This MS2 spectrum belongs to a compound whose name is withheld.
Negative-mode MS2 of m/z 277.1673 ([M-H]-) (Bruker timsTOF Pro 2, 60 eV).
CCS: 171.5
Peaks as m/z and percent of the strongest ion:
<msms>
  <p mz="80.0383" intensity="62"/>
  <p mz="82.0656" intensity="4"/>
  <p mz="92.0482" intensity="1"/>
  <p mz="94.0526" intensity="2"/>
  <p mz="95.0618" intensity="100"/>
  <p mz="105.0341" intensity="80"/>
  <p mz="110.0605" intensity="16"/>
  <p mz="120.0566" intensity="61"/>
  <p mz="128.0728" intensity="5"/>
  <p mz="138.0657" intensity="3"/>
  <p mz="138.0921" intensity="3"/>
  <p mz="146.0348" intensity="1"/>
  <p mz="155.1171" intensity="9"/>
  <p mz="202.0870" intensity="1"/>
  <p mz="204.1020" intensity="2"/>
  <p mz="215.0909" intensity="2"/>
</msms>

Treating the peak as [M-H]- leaves a neutral of 277.1673 + 1.0073 = 278.1746 Da.
8 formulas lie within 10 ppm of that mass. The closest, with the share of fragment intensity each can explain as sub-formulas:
C14H22N4O2 +1.1 ppm, 99%
C11H23FN4O3 -3.0 ppm, 58%
C9H23ClN8 +4.2 ppm, 56%
C12H27N2O3P -4.9 ppm, 75%
For C14H22N4O2, m/z 138.0657 corresponds to C6H8N3O-; C12H27N2O3P offers no such fragment.
Going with C14H22N4O2 here - most fragments fit it, +1.1 ppm off, RDBE 6.
Interpretation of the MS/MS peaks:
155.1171 C8H15N2O-, loss of C6H6N2O
120.0566 C6H6N3-, loss of C8H15NO2
110.0605 C6H8NO-, loss of C8H13N3O
105.0341 C7H5O-, loss of C7H16N4O
95.0618 C5H7N2-, loss of C9H14N2O2
82.0656 C5H8N-, loss of C9H13N3O2
80.0383 C4H4N2-, loss of C10H17N2O2
These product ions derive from CCNC(=O)C1(NC(=O)c2c[nH]c(CC)n2)CCCC1, molecular formula C14H22N4O2.
